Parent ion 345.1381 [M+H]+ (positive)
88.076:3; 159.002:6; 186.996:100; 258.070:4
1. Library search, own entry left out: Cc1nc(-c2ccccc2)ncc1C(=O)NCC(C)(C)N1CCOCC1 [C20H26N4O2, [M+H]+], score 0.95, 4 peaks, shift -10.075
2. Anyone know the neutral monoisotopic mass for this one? 344.1303
3. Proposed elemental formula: C16H22ClFN2O3
4. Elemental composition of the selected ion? C16H23ClFN2O3+
5. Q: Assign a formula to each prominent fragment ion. 258.070 C12H14ClFNO2+; 186.996 C8H5ClFO2+; 159.002 C7H5ClFO+
6. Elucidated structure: C1CN(C(C)(C)CNC(=O)c2cc(OC)cc(Cl)c2F)CCO1
7. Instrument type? Bruker timsTOF Pro 2
8. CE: 40 eV
9. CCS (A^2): 179.7
